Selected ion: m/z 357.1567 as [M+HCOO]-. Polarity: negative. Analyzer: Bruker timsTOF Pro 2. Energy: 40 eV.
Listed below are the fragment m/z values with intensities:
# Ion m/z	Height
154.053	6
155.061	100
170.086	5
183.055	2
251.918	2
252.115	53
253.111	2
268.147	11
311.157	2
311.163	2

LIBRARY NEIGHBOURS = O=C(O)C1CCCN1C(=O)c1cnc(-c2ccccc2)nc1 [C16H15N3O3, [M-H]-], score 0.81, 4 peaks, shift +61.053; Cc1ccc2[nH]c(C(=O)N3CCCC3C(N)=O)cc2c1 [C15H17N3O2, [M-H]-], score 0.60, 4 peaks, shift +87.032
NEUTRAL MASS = 312.1586
CANDIDATE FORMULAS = C17H20N4O2 (-0.4 ppm), C16H24O6 (+3.9 ppm), C14H26F2O3S (+4.6 ppm), C16H25ClN2O2 (-6.3 ppm), C17H25FO2S (+8.2 ppm); 31 CHNOPSFCl formulas within 10 ppm
FORMULA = C17H20N4O2
SMILES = c1ccn2cc(CN3CCCC(O)(CC(N)=O)C3)c(C#N)c2c1
